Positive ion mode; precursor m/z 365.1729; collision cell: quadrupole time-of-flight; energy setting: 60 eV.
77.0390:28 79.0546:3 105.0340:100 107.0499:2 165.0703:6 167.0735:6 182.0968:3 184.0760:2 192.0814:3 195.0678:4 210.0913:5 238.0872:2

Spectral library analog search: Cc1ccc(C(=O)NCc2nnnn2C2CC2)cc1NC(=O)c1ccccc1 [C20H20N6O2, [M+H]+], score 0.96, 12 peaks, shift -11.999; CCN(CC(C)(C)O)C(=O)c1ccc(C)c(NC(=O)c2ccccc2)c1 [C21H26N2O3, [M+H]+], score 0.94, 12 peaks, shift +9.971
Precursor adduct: [M+H]+
Possible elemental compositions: C17H33O2PS2 (-0.9 ppm), C18H24F4O3 (-1.5 ppm), C19H20N6O2 (+2.3 ppm), C13H22F2N6O4 (-3.9 ppm); 75 CHNOPSFCl formulas within 10 ppm
Molecular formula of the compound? C19H20N6O2
Contained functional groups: amide, benzene ring
Best-matching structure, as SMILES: Cc1ccc(C(=O)NC(C)c2nnnn2C)cc1NC(=O)c1ccccc1
